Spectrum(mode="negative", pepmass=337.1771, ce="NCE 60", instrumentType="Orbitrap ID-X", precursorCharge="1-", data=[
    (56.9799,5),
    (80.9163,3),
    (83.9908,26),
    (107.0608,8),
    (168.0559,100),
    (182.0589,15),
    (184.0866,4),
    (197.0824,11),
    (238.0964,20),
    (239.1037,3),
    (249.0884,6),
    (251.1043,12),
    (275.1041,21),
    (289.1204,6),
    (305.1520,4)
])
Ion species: [M-H]-. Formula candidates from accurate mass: C20H31ClS (+2.6 ppm), C10H23F5N6O (-2.9 ppm), C18H22N6O (-3.3 ppm); 19 CHNOPSFCl formulas within 5 ppm. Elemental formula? C18H22N6O. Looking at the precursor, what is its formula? C18H21N6O-. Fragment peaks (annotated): 289.1204 C16H13N6-, 275.1041 C15H11N6-, 251.1043 C13H11N6-. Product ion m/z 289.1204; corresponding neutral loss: C2H8O. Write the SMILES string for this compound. COC1CCN(c2nnc(-c3cc(-c4ccccc4)n[nH]3)n2C)CC1.
